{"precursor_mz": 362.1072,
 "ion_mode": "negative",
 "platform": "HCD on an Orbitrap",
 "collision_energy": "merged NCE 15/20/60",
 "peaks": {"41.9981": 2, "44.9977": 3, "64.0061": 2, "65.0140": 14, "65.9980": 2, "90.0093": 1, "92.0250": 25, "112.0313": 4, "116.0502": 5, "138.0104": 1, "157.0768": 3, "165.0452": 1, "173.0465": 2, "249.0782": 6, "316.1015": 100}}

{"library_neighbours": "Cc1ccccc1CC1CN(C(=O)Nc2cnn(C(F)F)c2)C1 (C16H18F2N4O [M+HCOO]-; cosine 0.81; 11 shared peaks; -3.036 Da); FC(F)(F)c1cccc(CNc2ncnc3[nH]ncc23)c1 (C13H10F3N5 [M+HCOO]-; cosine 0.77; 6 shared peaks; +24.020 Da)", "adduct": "[M+HCOO]-", "candidate_formulas": "C15H13F2N5O (+0.6 ppm), C10H19N7OS2 (-0.8 ppm), C12H22F3NOS2 (-1.6 ppm), C11H25Cl2N3OS (-1.7 ppm), C12H14F3N5O2 (-3.0 ppm); 23 CHNOPSFCl formulas within 5 ppm", "formula": "C15H13F2N5O", "smiles": "FC(F)n1cc(NC(=O)c2cn(-c3ccccc3)nc2C)cn1"}
